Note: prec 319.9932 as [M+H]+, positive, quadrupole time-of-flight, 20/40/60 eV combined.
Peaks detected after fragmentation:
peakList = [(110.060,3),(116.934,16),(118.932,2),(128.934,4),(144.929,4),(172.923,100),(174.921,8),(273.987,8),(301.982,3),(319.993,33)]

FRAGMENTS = 301.982 C11H10BrFNO3+; 273.987 C10H10BrFNO2+; 172.923 C5H2BrO2+; 128.934 C4H2Br+; 116.934 C3H2Br+; 110.060 C6H8NO+
FORMULA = C11H11BrFNO4
RDBE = 6
SMILES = O=C(c1occc1Br)N1CCC(CF)(C(=O)O)C1
